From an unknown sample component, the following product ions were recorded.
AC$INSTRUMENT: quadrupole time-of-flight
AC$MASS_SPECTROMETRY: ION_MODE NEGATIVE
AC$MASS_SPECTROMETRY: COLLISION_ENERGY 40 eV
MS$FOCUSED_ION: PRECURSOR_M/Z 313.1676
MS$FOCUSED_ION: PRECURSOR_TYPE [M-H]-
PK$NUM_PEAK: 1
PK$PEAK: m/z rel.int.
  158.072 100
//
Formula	C17H22N4O2
Smiles	CC(C)n1nc(-c2ccccc2)cc1NC(=O)NC1(CO)CC1
Name	3-[1-(hydroxymethyl)cyclopropyl]-1-[3-phenyl-1-(propan-2-yl)-1H-pyrazol-5-yl]urea
